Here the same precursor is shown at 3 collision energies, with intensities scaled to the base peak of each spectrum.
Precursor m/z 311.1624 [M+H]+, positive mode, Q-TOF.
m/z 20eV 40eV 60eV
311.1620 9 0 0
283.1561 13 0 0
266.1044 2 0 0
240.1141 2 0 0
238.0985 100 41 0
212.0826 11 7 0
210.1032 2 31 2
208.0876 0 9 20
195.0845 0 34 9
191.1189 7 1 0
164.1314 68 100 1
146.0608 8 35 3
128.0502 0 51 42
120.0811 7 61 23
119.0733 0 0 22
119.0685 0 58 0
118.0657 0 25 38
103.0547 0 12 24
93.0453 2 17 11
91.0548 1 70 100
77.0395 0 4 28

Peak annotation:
164.1314 C10H16N2+; 146.0608 C9H8NO+; 128.0502 C9H6N+; 120.0811 C8H10N+; 119.0733 C8H9N+; 118.0657 C8H8N+; 103.0547 C8H7+; 91.0548 C7H7+
What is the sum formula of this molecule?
C16H18N6O
In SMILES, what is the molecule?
CN(C)CCc1ccc(NC(=O)c2cccn3nnnc23)cc1
